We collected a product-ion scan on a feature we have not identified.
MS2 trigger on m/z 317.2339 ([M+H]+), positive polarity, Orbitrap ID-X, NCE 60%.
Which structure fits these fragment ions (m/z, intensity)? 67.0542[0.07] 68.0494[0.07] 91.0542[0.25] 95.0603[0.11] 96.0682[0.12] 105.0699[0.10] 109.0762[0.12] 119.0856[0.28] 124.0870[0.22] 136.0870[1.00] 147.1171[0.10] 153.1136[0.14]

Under [M+H]+, neutral M equals 317.2339 - 1.0073 = 316.2266 Da.
Formula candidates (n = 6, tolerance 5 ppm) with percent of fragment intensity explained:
C18H28N4O +1.0 ppm, 100%
C8H26F2N10O +2.3 ppm, 19%
C15H29FN4O2 -2.6 ppm, 33%
Top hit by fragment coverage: C18H28N4O [+1.0 ppm, RDBE 7]
Interpreting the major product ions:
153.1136 C7H13N4+, loss of C11H16O
147.1171 C11H15+, loss of C7H14N4O
136.0870 C7H10N3+, loss of C11H19NO
124.0870 C6H10N3+, loss of C12H19NO
119.0856 C9H11+, loss of C9H18N4O
105.0699 C8H9+, loss of C10H20N4O
Fragment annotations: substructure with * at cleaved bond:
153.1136 *NCc1nc(C2CC2)nn1C
147.1171 *CC1(*)C2CC3CC(C2)CC1C3
136.0870 *Cc1nc(C2CC2)nn1C
124.0870 *c1nc(C2CC2)nn1C
Structure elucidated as Cn1nc(C2CC2)nc1CNC1(CO)C2CC3CC(C2)CC1C3; its formula is C18H28N4O.
